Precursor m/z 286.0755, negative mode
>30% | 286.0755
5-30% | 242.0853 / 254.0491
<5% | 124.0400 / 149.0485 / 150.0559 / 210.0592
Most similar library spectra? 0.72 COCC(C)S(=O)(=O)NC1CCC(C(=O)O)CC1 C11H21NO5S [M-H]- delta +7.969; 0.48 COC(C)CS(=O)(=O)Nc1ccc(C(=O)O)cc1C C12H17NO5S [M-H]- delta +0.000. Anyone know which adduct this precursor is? [M-H]-. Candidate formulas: C12H17NO5S (+0.1 ppm), C15H14ClN3O (+0.8 ppm), C12H15ClFN3O2 (-3.2 ppm), C13H13N5OS (-4.5 ppm); 17 CHNOPSFCl formulas within 5 ppm. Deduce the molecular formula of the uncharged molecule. C12H17NO5S. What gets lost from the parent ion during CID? CH4O (methanol) to 254.0491; CO2 (carbon dioxide) to 242.0853. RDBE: 5. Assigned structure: COC(C)CS(=O)(=O)Nc1ccc(C(=O)O)c(C)c1. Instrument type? Orbitrap ID-X. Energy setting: NCE 20.
